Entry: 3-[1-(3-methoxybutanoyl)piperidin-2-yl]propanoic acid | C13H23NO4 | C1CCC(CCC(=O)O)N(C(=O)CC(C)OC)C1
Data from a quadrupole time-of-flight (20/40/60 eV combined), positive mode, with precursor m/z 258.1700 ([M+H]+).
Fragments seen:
strong (>30%): 140.1077 158.1185
medium (5-30%): 95.0862 138.0924 226.1447 258.1707
weak (<5%): 79.0553 81.0709 96.0827 122.0973 123.0810 166.0873
